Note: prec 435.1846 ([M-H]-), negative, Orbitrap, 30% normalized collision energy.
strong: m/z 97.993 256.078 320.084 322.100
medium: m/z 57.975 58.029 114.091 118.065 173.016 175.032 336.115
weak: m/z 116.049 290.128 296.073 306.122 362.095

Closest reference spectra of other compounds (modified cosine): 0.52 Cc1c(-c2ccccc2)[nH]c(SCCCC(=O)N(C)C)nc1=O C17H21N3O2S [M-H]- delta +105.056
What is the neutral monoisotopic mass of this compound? 436.1933
What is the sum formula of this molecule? C24H28N4O2S
Elucidated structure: Cc1ccc(CNC(=O)c2ccc(-n3ccnc3SCC(=O)NC(C)(C)C)cc2)cc1
